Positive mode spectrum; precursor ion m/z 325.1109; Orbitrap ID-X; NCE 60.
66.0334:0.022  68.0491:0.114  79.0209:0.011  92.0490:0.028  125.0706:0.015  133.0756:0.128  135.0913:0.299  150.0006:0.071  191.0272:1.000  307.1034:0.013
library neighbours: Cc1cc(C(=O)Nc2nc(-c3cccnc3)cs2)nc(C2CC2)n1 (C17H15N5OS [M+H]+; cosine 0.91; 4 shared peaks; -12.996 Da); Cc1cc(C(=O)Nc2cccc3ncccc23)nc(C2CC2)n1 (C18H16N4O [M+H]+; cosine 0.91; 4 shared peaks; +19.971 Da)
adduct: [M+H]+
candidate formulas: C16H20O5S (+1.5 ppm), C7H20ClF2N6O2P (-1.8 ppm), C11H18ClF5N2O (+2.6 ppm), C17H16N4OS (-2.6 ppm); 34 CHNOPSFCl formulas within 5 ppm
formula: C17H16N4OS
precursor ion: C17H17N4OS+
groups: amide; benzene ring; thiazole; pyrimidine
smiles: Cc1cc(C(=O)Nc2ccc3sc(C)nc3c2)nc(C2CC2)n1
